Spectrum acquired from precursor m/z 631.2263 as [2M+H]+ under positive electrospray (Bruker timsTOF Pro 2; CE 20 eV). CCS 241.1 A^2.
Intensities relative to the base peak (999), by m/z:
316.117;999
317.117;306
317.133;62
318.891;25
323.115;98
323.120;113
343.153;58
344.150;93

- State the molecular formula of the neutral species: C15H16F3NO3
- SMILES: C1CC2(CO1)CN(C(=O)c1cccc(OCC(F)(F)F)c1)C2
- Common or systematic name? 2-[3-(2,2,2-trifluoroethoxy)benzoyl]-6-oxa-2-azaspiro[3.4]octane
